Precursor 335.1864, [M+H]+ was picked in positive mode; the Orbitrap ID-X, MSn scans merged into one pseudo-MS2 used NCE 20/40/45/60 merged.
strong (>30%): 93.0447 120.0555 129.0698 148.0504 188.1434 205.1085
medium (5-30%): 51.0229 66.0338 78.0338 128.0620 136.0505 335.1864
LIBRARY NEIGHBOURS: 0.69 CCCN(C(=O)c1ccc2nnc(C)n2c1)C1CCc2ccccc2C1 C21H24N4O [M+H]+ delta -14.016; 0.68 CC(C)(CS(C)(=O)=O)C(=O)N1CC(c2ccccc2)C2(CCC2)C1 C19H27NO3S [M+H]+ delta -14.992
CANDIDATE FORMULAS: C20H22N4O (-0.7 ppm), C15H22F4N4 (+3.2 ppm), C9H24F2N6O5 (+4.5 ppm), C9H25ClF2N8O (-5.0 ppm); 17 CHNOPSFCl formulas within 5 ppm
FORMULA: C20H22N4O
SMILES: CCCN(C(=O)c1ccc2nncn2c1)C1CCc2ccccc2C1
